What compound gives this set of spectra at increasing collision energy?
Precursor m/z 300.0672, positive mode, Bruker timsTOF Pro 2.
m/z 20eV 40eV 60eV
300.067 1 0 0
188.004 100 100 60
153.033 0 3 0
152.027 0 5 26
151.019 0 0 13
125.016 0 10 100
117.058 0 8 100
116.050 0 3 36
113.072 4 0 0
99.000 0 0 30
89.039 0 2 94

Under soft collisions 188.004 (C8H8Cl2N+) leads; under hard collisions 117.058 (C8H7N+) leads.
1. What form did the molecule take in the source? [M+H]+
2. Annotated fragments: 188.004 C8H8Cl2N+; 152.027 C8H7ClN+; 125.016 C7H6Cl+; 117.058 C8H7N+; 116.050 C8H6N+; 89.039 C7H5+
3. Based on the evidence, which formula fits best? C13H15Cl2N3O
4. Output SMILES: Cc1ccc(Cl)c(NCc2nc(C(C)C)no2)c1Cl
